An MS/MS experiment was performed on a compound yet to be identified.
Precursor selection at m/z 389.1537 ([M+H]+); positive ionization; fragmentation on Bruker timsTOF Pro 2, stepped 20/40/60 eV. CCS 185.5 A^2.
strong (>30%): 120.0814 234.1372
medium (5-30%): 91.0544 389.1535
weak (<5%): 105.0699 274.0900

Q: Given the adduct [M+H]+, what is the neutral mass? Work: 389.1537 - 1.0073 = 388.1464 Da.
How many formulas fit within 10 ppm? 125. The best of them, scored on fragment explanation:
C19H22FN4O2P 0.0 ppm, 100%
C13H24N8O2S2 +0.2 ppm, 100%
C18H18F2N6O2 +1.3 ppm, 100%
C20H24N2O4S +1.9 ppm, 100%
C12H20N8O7 +2.4 ppm, 100%
C20H24N2O4S and C12H20N8O7 tie on the fragments. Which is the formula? C20H24N2O4S (+1.9 ppm, RDBE 10).
Top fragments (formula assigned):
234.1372 C13H18N2O2+, loss of C7H7O2S
120.0814 C8H10N+, loss of C12H15NO4S
91.0544 C7H7+, loss of C13H18N2O4S
Parts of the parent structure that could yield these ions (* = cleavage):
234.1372 *N(CC(=O)N1CCOCC1)c1ccccc1C
120.0814 *CN(*)c1ccccc1C
ID: Cc1ccc(S(=O)(=O)N(CC(=O)N2CCOCC2)c2ccccc2C)cc1  FORMULA: C20H24N2O4S
